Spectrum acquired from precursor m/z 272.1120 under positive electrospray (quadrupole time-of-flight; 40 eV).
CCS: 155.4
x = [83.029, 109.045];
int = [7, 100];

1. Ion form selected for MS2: [M+H]+
2. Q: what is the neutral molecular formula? C13H18FNO2S
3. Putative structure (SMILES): c1(F)ccccc1CN(CC)C1CCS(=O)(=O)C1
